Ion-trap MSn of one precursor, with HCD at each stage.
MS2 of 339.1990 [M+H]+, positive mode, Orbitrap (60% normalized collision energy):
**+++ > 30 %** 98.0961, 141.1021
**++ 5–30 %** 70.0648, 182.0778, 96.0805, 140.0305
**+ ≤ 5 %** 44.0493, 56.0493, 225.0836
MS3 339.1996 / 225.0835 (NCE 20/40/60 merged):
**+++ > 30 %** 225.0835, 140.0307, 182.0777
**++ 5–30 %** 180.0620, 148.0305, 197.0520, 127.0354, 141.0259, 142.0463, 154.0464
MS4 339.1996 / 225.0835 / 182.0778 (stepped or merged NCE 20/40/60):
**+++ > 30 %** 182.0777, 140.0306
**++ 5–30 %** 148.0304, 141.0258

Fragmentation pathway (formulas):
C17H25F2N4O+, minus C6H14N2 gives C11H11F2N2O+, minus CHNO gives C10H10F2N+
Chemical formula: C17H24F2N4O. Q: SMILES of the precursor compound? CN1CCCC1CNC(=O)NC1CCN(c2ccc(F)cc2F)C1.
